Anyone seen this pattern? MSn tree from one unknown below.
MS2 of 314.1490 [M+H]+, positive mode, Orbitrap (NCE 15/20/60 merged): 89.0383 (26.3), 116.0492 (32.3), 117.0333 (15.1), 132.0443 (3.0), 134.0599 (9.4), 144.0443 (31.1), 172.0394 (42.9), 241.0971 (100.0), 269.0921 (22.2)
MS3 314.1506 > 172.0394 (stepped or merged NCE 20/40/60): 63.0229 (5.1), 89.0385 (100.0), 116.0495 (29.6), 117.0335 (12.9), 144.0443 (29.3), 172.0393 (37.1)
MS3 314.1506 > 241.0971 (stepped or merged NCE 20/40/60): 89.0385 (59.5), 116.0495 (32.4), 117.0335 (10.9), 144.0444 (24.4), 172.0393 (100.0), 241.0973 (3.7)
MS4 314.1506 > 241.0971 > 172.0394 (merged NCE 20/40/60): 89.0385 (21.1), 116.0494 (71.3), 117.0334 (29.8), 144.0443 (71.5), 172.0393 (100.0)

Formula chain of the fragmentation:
C17H20N3O3+ -(C7H14N2O)-> C10H6NO2+
C17H20N3O3+ -(C3H7NO)-> C14H13N2O2+ -(C4H7N)-> C10H6NO2+
{"formula": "C17H19N3O3", "smiles": "CN(C)C(=O)C1CCCN1C(=O)c1ocnc1-c1ccccc1"}
